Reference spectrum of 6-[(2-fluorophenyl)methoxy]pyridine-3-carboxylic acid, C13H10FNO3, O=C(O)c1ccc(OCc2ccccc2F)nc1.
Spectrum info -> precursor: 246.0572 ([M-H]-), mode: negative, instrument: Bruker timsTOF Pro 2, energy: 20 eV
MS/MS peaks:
202.068 100 C12H9FNO-
93.023 66
182.061 31 C12H8NO-
246.058 11 C13H9FNO3-
95.031 7 C6H4F-
154.066 6 C11H8N-
181.054 6 C12H7NO-
76.019 2 C5H2N-
Collision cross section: 162.4
